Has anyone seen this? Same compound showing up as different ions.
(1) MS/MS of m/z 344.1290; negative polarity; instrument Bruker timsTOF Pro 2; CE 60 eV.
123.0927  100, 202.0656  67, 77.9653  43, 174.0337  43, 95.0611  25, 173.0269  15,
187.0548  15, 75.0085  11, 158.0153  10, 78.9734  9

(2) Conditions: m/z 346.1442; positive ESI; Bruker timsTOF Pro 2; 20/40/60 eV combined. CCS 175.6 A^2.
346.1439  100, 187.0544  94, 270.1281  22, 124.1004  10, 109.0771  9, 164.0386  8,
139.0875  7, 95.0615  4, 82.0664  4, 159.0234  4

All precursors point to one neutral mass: 345.1363 from 344.1290 as [M-H]-; 345.1369 from 346.1442 as [M+H]+.
What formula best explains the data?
C14H23N3O5S
Assigned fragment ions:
from the [M-H]- precursor, 202.0656 C7H12N3O2S-; 174.0337 C5H8N3O2S-; 123.0927 C7H11N2-; 95.0611 C5H7N2-; 77.9653 NO2S-
Give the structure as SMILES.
CCn1nc(C)c(S(=O)(=O)N2CCC(OCC(=O)O)CC2)c1C
